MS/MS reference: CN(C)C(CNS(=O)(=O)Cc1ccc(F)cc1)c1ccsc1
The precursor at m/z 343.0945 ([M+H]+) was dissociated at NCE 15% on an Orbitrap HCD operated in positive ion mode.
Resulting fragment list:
strong (>30%): 234.0748 343.0942 [C15H20FN2O2S2+]
medium (5-30%): 46.0651 [C2H8N+] 109.0448 [C7H6F+] 298.0367 [C13H13FNO2S2+]
weak (<5%): 171.9886 [C6H6NOS2+] 203.0327 205.0483
